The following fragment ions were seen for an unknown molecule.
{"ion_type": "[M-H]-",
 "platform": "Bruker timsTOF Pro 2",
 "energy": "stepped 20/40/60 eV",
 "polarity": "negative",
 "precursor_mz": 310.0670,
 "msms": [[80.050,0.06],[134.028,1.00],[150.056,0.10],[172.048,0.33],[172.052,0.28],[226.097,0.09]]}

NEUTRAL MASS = 311.0740
PRECURSOR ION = C13H13FN3O3S-
FRAGMENTS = 226.097 C13H12N3O-; 134.028 C4H8NO2S-; 80.050 C5H6N-
FORMULA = C13H14FN3O3S
RDBE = 8
GROUPS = nitrile; urea; benzene ring; aryl fluoride
SMILES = N(Cc1cc(C#N)ccc1F)C(=O)N1CCS(=O)(=O)CC1
NAME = N-[(5-cyano-2-fluorophenyl)methyl]-1,1-dioxo-1lambda6-thiomorpholine-4-carboxamide
